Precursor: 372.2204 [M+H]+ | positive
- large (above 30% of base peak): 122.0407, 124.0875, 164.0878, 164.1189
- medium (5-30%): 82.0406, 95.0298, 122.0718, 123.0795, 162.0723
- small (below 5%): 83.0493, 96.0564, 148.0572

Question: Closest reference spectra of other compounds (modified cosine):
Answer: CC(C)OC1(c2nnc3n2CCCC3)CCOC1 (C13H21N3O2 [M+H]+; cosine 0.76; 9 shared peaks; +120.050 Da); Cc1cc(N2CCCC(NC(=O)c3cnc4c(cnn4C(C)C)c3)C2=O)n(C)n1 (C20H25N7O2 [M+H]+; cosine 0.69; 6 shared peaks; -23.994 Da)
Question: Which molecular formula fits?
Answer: C20H26FN5O
Question: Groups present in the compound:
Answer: amide; aniline nitrogen; benzene ring; pyrrolidine; aryl fluoride
Question: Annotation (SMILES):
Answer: CC(C)(NC(=O)C1CCN(c2ccccc2F)C1)c1nnc2n1CCCC2
Question: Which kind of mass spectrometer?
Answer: Bruker timsTOF Pro 2
Question: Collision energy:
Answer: 60 eV
Question: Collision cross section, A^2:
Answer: 185.9
